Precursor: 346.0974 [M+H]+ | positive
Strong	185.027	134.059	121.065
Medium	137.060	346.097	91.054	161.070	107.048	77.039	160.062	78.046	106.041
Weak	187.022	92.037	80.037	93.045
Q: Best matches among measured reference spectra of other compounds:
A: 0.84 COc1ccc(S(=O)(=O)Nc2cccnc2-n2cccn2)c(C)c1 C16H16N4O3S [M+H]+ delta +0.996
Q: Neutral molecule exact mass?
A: 345.0896
Q: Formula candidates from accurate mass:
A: C15H15N5O3S (+1.6 ppm), C12H19ClF3N3OS (+3.4 ppm), C17H13F2N3O3 (-6.9 ppm); 87 CHNOPSFCl formulas within 10 ppm
Q: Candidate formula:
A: C15H15N5O3S
Q: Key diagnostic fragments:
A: 77.039 = phenyl
Q: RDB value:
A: 11
Q: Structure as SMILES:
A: c1ccc(NS(=O)(=O)c2ccc(OC)cc2C)c(-n2cncn2)n1
Q: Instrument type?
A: Bruker timsTOF Pro 2
Q: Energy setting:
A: 20/40/60 eV combined
Q: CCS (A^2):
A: 177.1
